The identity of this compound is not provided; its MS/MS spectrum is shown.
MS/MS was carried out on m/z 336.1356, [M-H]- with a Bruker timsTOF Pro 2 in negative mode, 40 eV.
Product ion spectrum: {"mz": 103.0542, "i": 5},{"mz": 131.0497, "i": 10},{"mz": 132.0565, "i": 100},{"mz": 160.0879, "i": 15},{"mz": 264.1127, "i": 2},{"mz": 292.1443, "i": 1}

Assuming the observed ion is [M-H]-, M is 336.1356 + 1.0073 = 337.1429 Da.
Of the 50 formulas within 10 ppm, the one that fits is C19H19N3O3 (+0.7 ppm, RDBE 12).
Formulas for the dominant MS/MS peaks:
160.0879 C9H10N3-, loss of C10H8O3
132.0565 C7H6N3-, loss of C12H12O3
131.0497 C9H7O-, loss of C10H11N3O2
103.0542 C8H7-, loss of C11H11N3O3
These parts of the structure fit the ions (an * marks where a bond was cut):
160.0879 *Nc1nc2ccccc2n1CC
132.0565 *Nc1nc2ccccc2n1*
103.0542 *CCc1ccccc1*
Confirmed: CCn1c(NC(=O)CCc2ccccc2C(=O)O)nc2ccccc21 (C19H19N3O3).
Some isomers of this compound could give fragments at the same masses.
